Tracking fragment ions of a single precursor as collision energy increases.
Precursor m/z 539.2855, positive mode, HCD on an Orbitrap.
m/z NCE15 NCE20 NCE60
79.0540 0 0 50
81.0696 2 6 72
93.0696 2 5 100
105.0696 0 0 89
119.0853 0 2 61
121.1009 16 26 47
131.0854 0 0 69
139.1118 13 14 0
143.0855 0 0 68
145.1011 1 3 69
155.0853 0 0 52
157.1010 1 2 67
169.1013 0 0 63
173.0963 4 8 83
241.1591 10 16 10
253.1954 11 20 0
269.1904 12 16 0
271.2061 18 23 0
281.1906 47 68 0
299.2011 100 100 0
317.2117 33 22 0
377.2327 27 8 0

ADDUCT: [M+H]+
FRAGMENTS: 377.2327 C22H33O5+; 317.2117 C20H29O3+; 299.2011 C20H27O2+; 281.1906 C20H25O+; 271.2061 C19H27O+; 269.1904 C19H25O+; 253.1954 C19H25+; 241.1591 C17H21O+
FORMULA: C28H42O10
CLASS: Terpene glycosides
SMILES: CC(=O)OC12CC(C)C(O)C1C=C(COC1OC(CO)C(O)C(O)C1O)CCC1C(C=C(C)C2=O)C1(C)C
